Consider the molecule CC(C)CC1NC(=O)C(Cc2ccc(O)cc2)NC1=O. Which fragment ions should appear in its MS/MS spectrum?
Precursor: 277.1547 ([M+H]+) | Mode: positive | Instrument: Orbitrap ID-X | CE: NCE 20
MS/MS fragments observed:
mz_values = { 86.096,107.049,136.075,171.112,232.133,249.160,277.155 };
intensity_values = { 42,22,100,21,6,25,50 };
